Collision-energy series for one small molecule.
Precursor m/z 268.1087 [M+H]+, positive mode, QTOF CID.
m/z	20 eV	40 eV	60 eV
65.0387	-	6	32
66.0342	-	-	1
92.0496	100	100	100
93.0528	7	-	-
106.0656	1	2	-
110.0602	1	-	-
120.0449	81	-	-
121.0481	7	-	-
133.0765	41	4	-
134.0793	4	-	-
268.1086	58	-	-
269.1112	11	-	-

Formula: C15H13N3O2
Smiles: n1c(C)cccc1C(=O)N(C)c1nc2ccccc2o1
